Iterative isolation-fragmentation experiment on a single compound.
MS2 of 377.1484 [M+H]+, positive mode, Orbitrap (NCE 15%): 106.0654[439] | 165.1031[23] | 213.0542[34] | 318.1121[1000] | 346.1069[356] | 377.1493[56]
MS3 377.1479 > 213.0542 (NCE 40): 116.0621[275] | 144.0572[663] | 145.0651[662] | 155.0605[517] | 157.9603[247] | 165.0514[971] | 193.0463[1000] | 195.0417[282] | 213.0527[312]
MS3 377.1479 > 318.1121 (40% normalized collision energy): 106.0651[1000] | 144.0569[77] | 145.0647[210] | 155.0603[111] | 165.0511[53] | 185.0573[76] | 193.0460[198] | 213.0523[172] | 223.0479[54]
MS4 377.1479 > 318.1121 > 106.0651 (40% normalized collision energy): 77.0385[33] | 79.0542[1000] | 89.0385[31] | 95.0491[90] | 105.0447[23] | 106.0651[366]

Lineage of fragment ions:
C20H20F3N2O2+ -(C2H5NO)-> C18H15F3NO+ -(C11H7F3O)-> C7H8N+
Top-ranked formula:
C20H19F3N2O2
Tentative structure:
CNC(=O)C(NC(=O)C1CC1c1ccc(C(F)(F)F)cc1)c1ccccc1
